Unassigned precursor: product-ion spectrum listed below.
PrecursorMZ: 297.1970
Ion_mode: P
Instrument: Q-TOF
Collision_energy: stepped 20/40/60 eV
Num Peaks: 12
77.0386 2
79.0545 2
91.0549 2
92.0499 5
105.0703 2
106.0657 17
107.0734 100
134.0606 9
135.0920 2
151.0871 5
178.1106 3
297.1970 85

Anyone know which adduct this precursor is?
[M+H]+
Write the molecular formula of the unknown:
C19H24N2O
Proposed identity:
N-(3-methyl-3-phenylbutan-2-yl)-2-(6-methylpyridin-3-yl)acetamide
Q: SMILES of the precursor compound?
Cc1ccc(CC(=O)NC(C)C(C)(C)c2ccccc2)cn1
